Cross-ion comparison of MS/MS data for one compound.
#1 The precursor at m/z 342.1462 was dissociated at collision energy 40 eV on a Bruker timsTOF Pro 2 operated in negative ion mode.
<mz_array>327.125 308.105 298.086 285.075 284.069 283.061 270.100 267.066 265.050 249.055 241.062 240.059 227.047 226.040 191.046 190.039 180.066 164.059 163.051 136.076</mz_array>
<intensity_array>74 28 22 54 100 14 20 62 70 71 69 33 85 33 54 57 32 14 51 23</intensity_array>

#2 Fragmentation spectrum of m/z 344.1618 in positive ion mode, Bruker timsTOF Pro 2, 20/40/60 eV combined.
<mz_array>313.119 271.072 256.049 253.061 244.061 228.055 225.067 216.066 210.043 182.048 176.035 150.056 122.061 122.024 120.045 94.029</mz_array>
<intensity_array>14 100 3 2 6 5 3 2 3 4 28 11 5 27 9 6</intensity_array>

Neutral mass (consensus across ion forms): 343.1535 from 342.1462 as [M-H]-, 343.1545 from 344.1618 as [M+H]+
formula: C18H21N3O4
fragments: from the [M-H]- precursor, 327.125 C17H17N3O4-, 285.075 C14H11N3O4-, 284.069 C14H10N3O4-, 241.062 C13H9N2O3-, 191.046 C9H7N2O3-
smiles: N(C(=O)c1ccc(OC(C)C)nc1)c1ccc(OC)cc1C(=O)NC
